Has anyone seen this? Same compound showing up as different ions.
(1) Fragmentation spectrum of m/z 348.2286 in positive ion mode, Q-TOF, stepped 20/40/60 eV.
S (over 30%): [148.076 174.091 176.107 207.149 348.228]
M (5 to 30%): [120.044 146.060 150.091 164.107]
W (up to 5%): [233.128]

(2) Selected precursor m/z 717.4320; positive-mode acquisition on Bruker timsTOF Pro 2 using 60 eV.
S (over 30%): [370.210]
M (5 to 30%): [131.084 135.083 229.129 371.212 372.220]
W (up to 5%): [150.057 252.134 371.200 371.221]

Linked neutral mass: 347.2213 from 348.2286 as [M+H]+; 347.2214 from 717.4320 as [2M+Na]+
Identify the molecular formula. C19H29N3O3. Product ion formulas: from the [M+H]+ precursor, 207.149 C12H19N2O+; 176.107 C11H14NO+; 174.091 C11H12NO+; 148.076 C9H10NO+; 120.044 C7H6NO+. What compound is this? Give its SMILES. CCN1CC(CN(C)C(=O)NC(C)C2CCCO2)Oc2ccccc21.
